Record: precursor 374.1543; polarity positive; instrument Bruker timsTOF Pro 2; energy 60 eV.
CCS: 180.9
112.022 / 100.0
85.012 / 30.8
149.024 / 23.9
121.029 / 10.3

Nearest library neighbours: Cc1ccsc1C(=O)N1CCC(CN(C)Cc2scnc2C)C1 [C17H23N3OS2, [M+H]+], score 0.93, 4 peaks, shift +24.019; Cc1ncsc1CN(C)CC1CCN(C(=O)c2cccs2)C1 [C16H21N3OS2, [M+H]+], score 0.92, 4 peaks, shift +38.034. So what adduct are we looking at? [M+H]+. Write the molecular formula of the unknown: C19H23N3O3S. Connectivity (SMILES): Cc1ncsc1CN(C)CC1CCN(C(=O)c2cccc(C(=O)O)c2)C1.
